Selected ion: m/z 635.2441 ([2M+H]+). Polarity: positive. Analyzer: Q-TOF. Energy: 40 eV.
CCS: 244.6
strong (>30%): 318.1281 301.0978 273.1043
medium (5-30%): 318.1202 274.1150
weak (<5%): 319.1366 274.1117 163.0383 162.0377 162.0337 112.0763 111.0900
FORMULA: C16H16FN3O3
RDBE: 10
SMILES: NC(=O)C1CCN(C(=O)c2cc(-c3cccc(F)c3)no2)CC1
NAME: 1-[3-(3-fluorophenyl)-1,2-oxazole-5-carbonyl]piperidine-4-carboxamide
